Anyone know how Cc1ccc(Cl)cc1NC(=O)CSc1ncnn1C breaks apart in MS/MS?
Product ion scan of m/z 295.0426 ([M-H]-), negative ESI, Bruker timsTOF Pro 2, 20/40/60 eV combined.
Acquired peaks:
# MAJOR (over 30%)
114.0137 [C3H4N3S-]
# MODERATE (5 to 30%)
221.0591 222.0443 295.0418 [C12H12ClN4OS-]
# MINOR (up to 5%)
82.0419 [C3H4N3-] 196.9833 [C9H6ClOS-]
